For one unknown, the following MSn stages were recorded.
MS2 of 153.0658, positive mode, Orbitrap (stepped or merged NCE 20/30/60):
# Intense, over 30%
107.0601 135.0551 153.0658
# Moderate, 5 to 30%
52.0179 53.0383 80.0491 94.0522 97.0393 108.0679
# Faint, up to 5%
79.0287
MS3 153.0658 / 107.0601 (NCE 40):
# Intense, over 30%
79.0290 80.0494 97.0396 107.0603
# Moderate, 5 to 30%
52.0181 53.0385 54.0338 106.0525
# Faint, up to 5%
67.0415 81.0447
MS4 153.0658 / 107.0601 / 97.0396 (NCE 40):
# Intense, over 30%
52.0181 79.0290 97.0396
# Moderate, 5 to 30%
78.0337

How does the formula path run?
C7H9N2O2+, minus CH2O2 gives C6H7N2+
{"adduct": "[M+H]+", "formula": "C7H8N2O2", "name": "3-(Pyrazin-2-yl)propanoic acid", "smiles": "O=C(O)CCc1cnccn1"}
